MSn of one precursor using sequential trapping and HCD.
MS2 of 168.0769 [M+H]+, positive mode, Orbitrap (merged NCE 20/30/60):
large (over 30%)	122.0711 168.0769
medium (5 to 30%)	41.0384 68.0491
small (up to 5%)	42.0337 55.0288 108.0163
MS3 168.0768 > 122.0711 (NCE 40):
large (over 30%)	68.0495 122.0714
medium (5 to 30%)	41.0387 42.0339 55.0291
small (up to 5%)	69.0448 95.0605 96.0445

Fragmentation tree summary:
C7H10N3O2+ -(CH2O2)-> C6H8N3+
formula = C7H9N3O2
smiles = C1CCC(C(=O)O)c2ncnn21
